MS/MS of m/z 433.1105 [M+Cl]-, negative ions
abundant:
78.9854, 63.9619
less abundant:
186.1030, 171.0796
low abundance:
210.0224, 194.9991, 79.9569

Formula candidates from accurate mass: C20H22N4O3S (-0.4 ppm), C15H23ClN8OS (+1.7 ppm), C13H16F6N8 (+2.2 ppm), C16H25ClF2N2O5 (-2.3 ppm); 70 CHNOPSFCl formulas within 5 ppm
Formula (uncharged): C20H22N4O3S
Formula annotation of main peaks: 210.0224 C9H8NO3S-, 186.1030 C11H12N3-, 78.9854 CH3O2S-, 63.9619 O2S-
Which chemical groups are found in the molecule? sulfone, urea, benzene ring, pyrazole
Deduced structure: Cc1nn(C)c(NC(=O)Nc2ccc(CS(C)(=O)=O)cc2)c1-c1ccccc1
Instrument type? Orbitrap ID-X
Energy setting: 60% (normalized)
